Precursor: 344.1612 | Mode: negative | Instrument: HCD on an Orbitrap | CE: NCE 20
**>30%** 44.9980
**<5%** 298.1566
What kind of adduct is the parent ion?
[M+HCOO]-
Which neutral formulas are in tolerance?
C14H25ClF3N (+0.8 ppm), C17H21N3O2 (-1.3 ppm), C12H21F4N3O (+3.1 ppm), C12H24F3N3S (-4.4 ppm); 11 CHNOPSFCl formulas within 5 ppm
Write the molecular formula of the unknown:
C17H21N3O2
Which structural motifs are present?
amide; benzene ring; pyrazole
Proposed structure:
CC1(NC(=O)Cc2cnn(-c3ccccc3)c2)CCOCC1
